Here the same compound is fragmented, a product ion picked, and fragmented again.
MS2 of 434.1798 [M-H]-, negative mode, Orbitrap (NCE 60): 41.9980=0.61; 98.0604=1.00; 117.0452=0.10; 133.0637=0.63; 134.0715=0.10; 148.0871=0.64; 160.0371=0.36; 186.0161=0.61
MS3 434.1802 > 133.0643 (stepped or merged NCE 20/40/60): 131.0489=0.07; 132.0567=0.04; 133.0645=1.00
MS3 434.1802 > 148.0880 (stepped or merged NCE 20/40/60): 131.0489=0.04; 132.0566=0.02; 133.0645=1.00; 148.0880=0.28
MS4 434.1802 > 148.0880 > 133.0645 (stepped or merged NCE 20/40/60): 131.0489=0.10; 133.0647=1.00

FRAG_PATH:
C21H23F3N5O2- -(C14H16F3N2O2)-> C7H7N3-
C21H23F3N5O2- -(C13H13F3N2O2)-> C8H10N3- -(CH3)-> C7H7N3-
1. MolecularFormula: C21H24F3N5O2
2. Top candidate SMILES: Cn1c(CNC(=O)C2CCC2)nc2c1CN(C(=O)Nc1ccc(C(F)(F)F)cc1)CC2
